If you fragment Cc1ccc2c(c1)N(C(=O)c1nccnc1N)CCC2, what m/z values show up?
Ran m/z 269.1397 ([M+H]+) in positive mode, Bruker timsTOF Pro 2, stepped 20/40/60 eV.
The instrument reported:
    [67.0292, 21%]
    [94.0401, 100%]
    [120.0813, 10%]
    [122.0352, 56%]
    [131.0731, 3%]
    [132.0803, 3%]
    [146.0968, 9%]
    [147.1034, 6%]
    [148.1121, 10%]
    [240.1127, 6%]
    [252.1127, 8%]
    [269.1399, 31%]
Collision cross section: 157.1
